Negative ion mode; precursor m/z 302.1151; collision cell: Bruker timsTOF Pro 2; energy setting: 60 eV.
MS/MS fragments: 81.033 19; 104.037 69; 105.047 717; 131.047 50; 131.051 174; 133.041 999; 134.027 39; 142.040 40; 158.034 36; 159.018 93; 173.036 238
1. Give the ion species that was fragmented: [M-H]-
2. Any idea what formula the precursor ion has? C15H16N3O4-
3. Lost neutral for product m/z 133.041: C8H11NO3
4. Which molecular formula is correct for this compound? C15H17N3O4
5. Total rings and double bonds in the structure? 9
6. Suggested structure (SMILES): O=C(COC1CCCC1)Nc1ccc(-c2noc(=O)[nH]2)cc1
